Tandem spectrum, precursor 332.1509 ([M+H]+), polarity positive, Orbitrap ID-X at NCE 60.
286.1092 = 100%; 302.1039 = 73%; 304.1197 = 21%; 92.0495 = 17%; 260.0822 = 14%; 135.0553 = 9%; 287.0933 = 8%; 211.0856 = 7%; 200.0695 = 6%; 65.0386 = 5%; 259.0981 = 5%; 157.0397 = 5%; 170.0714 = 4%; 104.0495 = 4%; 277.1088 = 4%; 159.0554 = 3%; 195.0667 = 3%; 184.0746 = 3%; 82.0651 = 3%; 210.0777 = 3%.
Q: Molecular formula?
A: C19H17N5O
Q: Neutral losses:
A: C2H4 (ethylene) to 304.1197, C2H6O (ethanol) to 286.1092
Q: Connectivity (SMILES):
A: CCOc1ccccc1Nc1ncnc2c1cnn2-c1ccccc1
